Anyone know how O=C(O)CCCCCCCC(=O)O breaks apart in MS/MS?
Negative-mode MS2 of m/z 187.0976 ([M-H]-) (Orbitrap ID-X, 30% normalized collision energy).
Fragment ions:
57.0341/6 <C3H5O->; 97.0655/18 <C6H9O->; 123.0812/8 <C8H11O->; 125.0967/100 <C8H13O->; 143.1075/2 <C8H15O2->; 187.0972/9 <C9H15O4->
